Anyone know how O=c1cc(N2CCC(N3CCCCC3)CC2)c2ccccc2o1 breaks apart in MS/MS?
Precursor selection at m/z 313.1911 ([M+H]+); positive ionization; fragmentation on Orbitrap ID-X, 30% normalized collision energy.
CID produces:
mz:228.102 int:1.00 "C14H14NO2+"
mz:56.049 int:0.70 "C3H6N+"
mz:124.112 int:0.59 "C8H14N+"
mz:138.127 int:0.47 "C9H16N+"
mz:313.191 int:0.46 "C19H25N2O2+"
mz:147.044 int:0.17 "C9H7O2+"
mz:202.086 int:0.16 "C12H12NO2+"
mz:82.065 int:0.14 "C5H8N+"
mz:174.055 int:0.09 "C10H8NO2+"
mz:84.081 int:0.08 "C5H10N+"
mz:200.107 int:0.03 "C13H14NO+"
mz:110.096 int:0.03 "C7H12N+"
mz:199.075 int:0.02 "C13H11O2+"
mz:55.054 int:0.02 "C4H7+"
